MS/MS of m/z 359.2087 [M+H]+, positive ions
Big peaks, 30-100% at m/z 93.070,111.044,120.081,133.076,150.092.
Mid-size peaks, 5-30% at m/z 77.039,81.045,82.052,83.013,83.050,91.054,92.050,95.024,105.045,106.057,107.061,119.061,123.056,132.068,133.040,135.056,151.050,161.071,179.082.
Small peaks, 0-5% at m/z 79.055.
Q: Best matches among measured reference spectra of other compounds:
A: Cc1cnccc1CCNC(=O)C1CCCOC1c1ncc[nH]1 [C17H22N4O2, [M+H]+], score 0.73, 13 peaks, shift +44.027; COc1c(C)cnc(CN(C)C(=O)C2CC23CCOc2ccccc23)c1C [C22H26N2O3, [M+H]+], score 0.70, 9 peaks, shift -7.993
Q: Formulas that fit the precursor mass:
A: C17H31N2O4P (-2.0 ppm), C18H31ClN2O3 (-2.5 ppm), C19H26N4O3 (+2.6 ppm), C24H26N2O (-8.6 ppm), C13H31FN4O4S (-10.0 ppm); 43 CHNOPSFCl formulas within 10 ppm
Q: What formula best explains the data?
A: C19H26N4O3
Q: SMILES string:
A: COc1c(C)cnc(CN(C)C(=O)C2CCCOC2c2ncc[nH]2)c1C
Q: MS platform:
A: Bruker timsTOF Pro 2
Q: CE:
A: 60 eV
Q: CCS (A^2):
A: 183.9
